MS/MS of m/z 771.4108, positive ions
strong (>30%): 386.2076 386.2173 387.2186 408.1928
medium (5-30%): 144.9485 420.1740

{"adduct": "[2M+H]+", "neutral_mass": "385.2035", "formula": "C18H31N3O4S", "instrument": "Bruker timsTOF Pro 2", "collision_energy": "20 eV", "ccs": "263.4"}
